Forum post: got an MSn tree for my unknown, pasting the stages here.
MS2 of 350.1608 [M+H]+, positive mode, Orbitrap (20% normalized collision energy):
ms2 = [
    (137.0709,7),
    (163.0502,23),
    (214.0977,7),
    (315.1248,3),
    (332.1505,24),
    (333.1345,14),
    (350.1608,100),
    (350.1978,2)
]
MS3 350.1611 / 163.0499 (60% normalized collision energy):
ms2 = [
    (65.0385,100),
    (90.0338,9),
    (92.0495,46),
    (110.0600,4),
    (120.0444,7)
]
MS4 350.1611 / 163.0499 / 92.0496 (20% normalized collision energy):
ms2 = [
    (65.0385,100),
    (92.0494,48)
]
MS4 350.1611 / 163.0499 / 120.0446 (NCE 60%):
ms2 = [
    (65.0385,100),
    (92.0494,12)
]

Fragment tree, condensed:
C19H20N5O2+, minus C11H13N3 gives C8H7N2O2+, minus C2HNO2 gives C6H6N+
C19H20N5O2+, minus C11H13N3 gives C8H7N2O2+, minus CHNO gives C7H6NO+
formula	C19H19N5O2
smiles	Cc1cc(C)cc(-c2cc(NC(=O)c3ccc(NC(N)=O)cc3)n[nH]2)c1
name	4-(carbamoylamino)-N-[3-(3,5-dimethylphenyl)-1H-pyrazol-5-yl]benzamide
